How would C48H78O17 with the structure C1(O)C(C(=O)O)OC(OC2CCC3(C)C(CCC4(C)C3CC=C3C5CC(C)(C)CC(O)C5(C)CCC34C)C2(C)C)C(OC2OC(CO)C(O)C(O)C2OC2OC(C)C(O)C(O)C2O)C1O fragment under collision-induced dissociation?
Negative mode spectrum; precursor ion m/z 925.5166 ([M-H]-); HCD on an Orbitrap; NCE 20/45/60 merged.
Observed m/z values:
71.013;1.00 "C3H3O2-"
101.024;1.00 "C4H5O3-"
59.013;0.95 "C2H3O2-"
113.024;0.80 "C5H5O3-"
85.029;0.78 "C4H5O2-"
143.035;0.59 "C6H7O4-"
89.024;0.53 "C3H5O3-"
73.029;0.46 "C3H5O2-"
131.035;0.45 "C5H7O4-"
99.008;0.44 "C4H3O3-"
115.040;0.41 "C5H7O3-"
205.071;0.37 "C8H13O6-"
